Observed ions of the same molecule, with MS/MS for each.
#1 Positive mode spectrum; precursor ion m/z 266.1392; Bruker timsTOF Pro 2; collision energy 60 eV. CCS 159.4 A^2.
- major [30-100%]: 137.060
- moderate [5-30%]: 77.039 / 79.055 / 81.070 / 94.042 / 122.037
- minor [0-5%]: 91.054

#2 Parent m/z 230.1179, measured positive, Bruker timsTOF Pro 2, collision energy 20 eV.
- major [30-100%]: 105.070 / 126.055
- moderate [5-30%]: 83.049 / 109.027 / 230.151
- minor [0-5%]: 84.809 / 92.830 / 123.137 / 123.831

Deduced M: 265.1319 from 266.1392 as [M+H]+; 265.1318 from 230.1179 as [M+H-2H2O]+.
Formula	C14H19NO4
Fragments	from the [M+H-2H2O]+ precursor, 126.055 C6H8NO2+, 109.027 C6H5O2+, 83.049 C5H7O+
Smiles	CCc1cc(C)c(C(=O)NC(C)(C(=O)O)C2CC2)o1
